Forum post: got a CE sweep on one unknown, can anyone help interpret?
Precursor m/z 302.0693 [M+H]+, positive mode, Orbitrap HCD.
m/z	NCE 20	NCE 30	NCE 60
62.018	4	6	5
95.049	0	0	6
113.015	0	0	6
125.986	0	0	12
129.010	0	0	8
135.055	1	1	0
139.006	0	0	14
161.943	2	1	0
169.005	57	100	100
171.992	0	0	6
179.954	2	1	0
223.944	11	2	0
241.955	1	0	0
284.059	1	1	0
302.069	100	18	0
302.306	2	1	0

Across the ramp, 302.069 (C15H13ClN3O2+) is the base peak at the low end and 169.005 (C8H6ClO2+) at the high end.
{"fragments": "169.005 C8H6ClO2+", "formula": "C15H12ClN3O2", "smiles": "COc1ccc(Cl)cc1C(=O)Nc1nc2ccccc2[nH]1"}
